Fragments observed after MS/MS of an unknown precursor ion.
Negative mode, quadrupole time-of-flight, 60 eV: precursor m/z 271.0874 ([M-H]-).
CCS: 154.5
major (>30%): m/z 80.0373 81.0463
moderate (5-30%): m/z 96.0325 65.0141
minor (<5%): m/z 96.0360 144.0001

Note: [M-H]- assumed; M = 271.0874 + 1.0073 = 272.0947 Da.
Even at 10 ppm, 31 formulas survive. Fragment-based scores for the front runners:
C8H10F2N8O +0.4 ppm, 100%
C10H13F5N2O -0.5 ppm, 98%
C10H16N4O3S +1.3 ppm, 100%
C15H13FN2O2 -5.3 ppm, 100%
C12H17ClN2O3 +7.0 ppm, 98%
No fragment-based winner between C10H16N4O3S and C8H10F2N8O; C10H16N4O3S is assigned (+1.3 ppm, RDBE 5).
With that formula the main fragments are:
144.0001 C4H4N2O2S-, loss of C6H11N2O
96.0325 C4H4N2O-, loss of C6H11N2O2S
81.0463 C4H5N2-, loss of C6H10N2O3S
65.0141 C3HN2-, loss of C7H14N2O3S
Structure: Cc1[nH]ncc1S(=O)(=O)N(C)CC(=O)NC1CC1 (C10H16N4O3S).
